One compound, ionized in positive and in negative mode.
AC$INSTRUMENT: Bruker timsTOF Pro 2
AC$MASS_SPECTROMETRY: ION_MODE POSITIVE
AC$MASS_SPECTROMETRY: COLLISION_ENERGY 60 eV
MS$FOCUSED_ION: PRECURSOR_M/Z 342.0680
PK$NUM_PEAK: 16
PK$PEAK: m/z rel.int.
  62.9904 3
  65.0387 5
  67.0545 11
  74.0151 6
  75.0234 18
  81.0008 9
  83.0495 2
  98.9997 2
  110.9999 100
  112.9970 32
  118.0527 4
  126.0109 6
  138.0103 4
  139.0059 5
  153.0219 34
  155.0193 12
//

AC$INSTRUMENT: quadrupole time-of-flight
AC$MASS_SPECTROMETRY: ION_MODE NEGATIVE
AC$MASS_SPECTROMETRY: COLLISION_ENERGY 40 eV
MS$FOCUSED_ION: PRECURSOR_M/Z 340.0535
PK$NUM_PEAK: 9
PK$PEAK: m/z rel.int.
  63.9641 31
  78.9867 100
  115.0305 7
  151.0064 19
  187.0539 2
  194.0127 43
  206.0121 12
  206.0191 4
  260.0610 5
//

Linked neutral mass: 341.0607 from 342.0680 as [M+H]+, 341.0608 from 340.0535 as [M-H]-
Formula: C14H16ClN3O3S
Fragments: from the [M+H]+ precursor, 153.0219 C7H6ClN2+, 110.9999 C6H4Cl+, 81.0008 CH5O2S+, 75.0234 C6H3+, 67.0545 C5H7+
Smiles: CS(=O)(=O)CC1(CNc2nc(-c3ccc(Cl)cc3)no2)CC1
